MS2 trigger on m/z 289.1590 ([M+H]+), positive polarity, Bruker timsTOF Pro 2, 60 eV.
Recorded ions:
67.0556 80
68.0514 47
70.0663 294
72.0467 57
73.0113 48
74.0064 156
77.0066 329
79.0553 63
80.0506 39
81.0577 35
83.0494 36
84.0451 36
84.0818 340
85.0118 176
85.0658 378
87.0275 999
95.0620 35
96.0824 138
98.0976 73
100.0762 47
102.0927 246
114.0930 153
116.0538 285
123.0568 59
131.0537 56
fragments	116.0538 C5H10NS+; 102.0927 C5H12NO+; 87.0275 C4H7S+; 85.0658 C5H9O+; 85.0118 C4H5S+; 84.0818 C5H10N+; 77.0066 C2H5OS+; 70.0663 C4H8N+
formula	C13H24N2O3S
smiles	CC1CCS(=O)CCN1CC(=O)NCC1CCCO1
